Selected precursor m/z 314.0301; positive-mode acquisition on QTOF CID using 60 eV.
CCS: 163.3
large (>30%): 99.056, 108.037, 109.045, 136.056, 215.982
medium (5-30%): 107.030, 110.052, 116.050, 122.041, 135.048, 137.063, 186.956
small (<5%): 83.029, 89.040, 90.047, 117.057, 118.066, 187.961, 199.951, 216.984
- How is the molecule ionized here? [M+H]+
- Write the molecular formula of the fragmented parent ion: C12H14BrFN3O+
- Write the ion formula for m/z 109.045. C7H6F+
- Diagnostic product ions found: 109.045 = fluorobenzyl
- Which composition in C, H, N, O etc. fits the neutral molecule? C12H13BrFN3O
- SMILES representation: c1c(C)c(NCc2nnc(CC)o2)cc(Br)c1F
